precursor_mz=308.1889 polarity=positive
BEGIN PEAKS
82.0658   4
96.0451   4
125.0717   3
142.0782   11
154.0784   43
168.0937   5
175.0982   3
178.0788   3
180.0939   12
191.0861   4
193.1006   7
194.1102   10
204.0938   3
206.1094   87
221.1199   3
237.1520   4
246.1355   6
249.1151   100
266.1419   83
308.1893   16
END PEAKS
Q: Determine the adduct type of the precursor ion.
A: [M+H]+
Q: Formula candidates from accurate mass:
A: C15H22FN5O (+2.6 ppm), C15H30FNS2 (+4.1 ppm), C15H25N5S (-4.7 ppm), C12H26FN5OS (-8.4 ppm); 14 CHNOPSFCl formulas within 10 ppm
Q: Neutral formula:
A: C15H22FN5O
Q: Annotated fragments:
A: 266.1419 C12H17FN5O+; 249.1151 C12H14FN4O+; 206.1094 C11H13FN3+; 180.0939 C9H11FN3+; 154.0784 C7H9FN3+
Q: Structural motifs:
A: urea; piperidine; pyrimidine; aryl fluoride
Q: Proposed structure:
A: CCc1ncnc(N2CCC3C(C2)NC(=O)N3C(C)C)c1F
Q: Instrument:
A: Bruker timsTOF Pro 2
Q: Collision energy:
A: 40 eV
Q: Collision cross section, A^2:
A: 165.6
